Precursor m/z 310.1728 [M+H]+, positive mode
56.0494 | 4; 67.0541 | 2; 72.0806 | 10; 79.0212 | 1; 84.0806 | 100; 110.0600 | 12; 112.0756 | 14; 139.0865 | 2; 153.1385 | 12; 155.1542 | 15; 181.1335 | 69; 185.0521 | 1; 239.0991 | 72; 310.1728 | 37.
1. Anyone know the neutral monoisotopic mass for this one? 309.1653
2. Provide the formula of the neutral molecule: C16H21F2N3O
3. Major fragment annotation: 239.0991 C12H13F2N2O+, 181.1335 C10H17N2O+, 155.1542 C9H19N2+, 112.0756 C6H10NO+, 84.0806 C5H10N+
4. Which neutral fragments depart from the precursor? C4H9N (pyrrolidine) to 239.0991
5. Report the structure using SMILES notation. O=C(Nc1cc(F)ccc1F)N1CCCC(N2CCCC2)C1
6. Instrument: Orbitrap ID-X
7. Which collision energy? NCE 30
